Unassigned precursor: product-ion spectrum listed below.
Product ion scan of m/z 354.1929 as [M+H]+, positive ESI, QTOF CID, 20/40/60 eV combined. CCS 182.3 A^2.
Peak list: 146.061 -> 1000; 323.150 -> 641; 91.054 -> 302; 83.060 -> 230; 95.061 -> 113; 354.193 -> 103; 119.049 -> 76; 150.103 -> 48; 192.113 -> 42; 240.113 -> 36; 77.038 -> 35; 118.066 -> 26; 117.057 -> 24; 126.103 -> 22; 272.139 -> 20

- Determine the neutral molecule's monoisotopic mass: 353.1852
- Parent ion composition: C19H24N5O2+
- Formula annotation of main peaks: 323.150 C18H19N4O2+, 146.061 C9H8NO+, 91.054 C7H7+
- The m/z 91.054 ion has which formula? C7H7+
- What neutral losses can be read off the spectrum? CH5N (methylamine) to 323.150
- Which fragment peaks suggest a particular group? 91.054 = benzyl/tropylium; 77.038 = phenyl
- Based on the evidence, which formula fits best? C19H23N5O2
- Number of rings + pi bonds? 11
- Substructure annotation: lactam; methoxy; secondary amine; nitrile; benzene ring; imidazole
- Proposed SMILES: COc1ccc(CNC2CCC(=O)N(C)C2c2nccn2C)cc1C#N
- Annotated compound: 2-methoxy-5-({[(2R,3R)-1-methyl-2-(1-methyl-1H-imidazol-2-yl)-6-oxopiperidin-3-yl]amino}methyl)benzonitrile
